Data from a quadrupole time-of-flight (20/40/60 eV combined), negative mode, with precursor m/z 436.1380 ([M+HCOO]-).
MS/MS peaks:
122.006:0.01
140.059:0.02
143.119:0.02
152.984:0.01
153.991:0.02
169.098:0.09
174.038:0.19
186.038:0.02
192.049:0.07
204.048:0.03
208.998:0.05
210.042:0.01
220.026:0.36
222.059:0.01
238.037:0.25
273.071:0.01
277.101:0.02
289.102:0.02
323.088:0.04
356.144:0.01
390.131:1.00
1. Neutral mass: 391.1388
2. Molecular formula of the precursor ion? C20H26N3O4S2-
3. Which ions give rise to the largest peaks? 390.131 C19H24N3O2S2-; 238.037 C11H12NOS2-; 220.026 C11H10NS2-
4. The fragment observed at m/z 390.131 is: C19H24N3O2S2-
5. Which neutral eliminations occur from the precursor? CH2O2 (formic acid from the adduct) to 390.131
6. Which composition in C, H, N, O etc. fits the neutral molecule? C19H25N3O2S2
7. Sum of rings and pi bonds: 9
8. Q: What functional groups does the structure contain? amide, thioether, thiophene
9. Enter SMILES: CCN(CC(=O)NC(C)C)C(=O)c1c(-n2cccc2)sc2c1CCSC2
10. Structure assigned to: 2-{N-ethyl-1-[2-(1H-pyrrol-1-yl)-4H,5H,7H-thieno[2,3-c]thiopyran-3-yl]formamido}-N-(propan-2-yl)acetamide
